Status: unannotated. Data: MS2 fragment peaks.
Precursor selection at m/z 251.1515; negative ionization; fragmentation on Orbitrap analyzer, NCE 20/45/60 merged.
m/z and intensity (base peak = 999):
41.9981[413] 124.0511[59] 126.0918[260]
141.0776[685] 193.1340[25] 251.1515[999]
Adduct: [M-H]-
Formula: C12H20N4O2
Smiles: O=C(NCCCc1n[nH]c(=O)[nH]1)C1CCCCC1
